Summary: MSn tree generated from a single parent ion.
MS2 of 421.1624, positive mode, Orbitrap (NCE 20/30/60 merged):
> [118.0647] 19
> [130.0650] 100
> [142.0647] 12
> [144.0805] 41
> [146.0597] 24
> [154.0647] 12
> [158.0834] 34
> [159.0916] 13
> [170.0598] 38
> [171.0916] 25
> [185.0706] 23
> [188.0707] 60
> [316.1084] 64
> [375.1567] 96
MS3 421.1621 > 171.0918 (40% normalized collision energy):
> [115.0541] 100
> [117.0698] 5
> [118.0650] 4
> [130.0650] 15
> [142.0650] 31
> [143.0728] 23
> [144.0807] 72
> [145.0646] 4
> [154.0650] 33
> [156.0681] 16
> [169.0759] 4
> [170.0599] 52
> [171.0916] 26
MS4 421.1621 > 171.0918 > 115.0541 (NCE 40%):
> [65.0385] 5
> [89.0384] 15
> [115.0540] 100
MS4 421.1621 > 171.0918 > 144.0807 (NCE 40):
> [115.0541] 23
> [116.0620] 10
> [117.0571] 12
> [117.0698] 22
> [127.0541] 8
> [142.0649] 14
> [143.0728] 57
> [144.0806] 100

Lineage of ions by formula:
C21H21N6O4+ -(C10H10N4O4)-> C11H11N2+ -(C2H4N2)-> C9H7+
C21H21N6O4+ -(C10H10N4O4)-> C11H11N2+ -(CHN)-> C10H10N+
ADDUCT: [M+H]+
FORMULA: C21H20N6O4
SMILES: Cn1nnc(-c2ccc(OCC(=O)NC(Cc3c[nH]c4ccccc34)C(=O)O)cc2)n1
